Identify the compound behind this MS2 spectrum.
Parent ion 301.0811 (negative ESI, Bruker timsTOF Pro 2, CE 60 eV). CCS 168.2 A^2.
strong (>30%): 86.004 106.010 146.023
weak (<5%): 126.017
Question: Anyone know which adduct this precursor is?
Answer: [M-H]-
Question: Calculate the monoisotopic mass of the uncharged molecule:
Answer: 302.0878
Question: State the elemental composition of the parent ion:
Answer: C13H12F3N2O3-
Question: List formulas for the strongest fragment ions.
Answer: 146.023 C6H3F3N-; 106.010 C6HFN-
Question: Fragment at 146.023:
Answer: C6H3F3N-
Question: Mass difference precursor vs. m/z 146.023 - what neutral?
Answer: C7H9NO3
Question: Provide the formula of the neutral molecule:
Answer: C13H13F3N2O3
Question: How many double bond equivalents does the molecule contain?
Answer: 7
Question: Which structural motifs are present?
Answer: amide; benzene ring; aryl fluoride
Question: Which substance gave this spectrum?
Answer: N'-(oxan-4-yl)-N-(3,4,5-trifluorophenyl)ethanediamide
Question: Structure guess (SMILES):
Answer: O=C(Nc1cc(F)c(F)c(F)c1)C(=O)NC1CCOCC1
